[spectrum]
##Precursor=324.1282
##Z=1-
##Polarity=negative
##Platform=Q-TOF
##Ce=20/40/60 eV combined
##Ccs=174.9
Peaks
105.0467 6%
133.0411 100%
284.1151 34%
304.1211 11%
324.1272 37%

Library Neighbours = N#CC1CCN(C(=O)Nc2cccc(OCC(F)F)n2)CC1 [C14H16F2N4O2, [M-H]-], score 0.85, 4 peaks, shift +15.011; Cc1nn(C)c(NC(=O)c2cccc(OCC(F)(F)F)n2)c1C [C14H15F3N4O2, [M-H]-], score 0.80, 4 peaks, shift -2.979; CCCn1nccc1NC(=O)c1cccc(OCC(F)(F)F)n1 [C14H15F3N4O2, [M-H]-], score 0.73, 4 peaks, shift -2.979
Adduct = [M-H]-
Candidate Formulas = C14H17F2N5O2 (+1.4 ppm), C9H18ClF2N9 (+4.0 ppm), C14H26ClFNO2P (-5.8 ppm), C13H27NO4S2 (-8.2 ppm), C11H21F2N5O2S (-9.0 ppm); 38 CHNOPSFCl formulas within 10 ppm
Formula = C14H17F2N5O2
Fragments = 304.1211 C14H15FN5O2-, 284.1151 C14H14N5O2-, 133.0411 C7H5N2O-
Name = 1-[6-(2,2-difluoroethoxy)pyridin-2-yl]-3-methyl-3-[(1-methyl-1H-pyrazol-4-yl)methyl]urea
Smiles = CN(Cc1cnn(C)c1)C(=O)Nc1cccc(OCC(F)F)n1
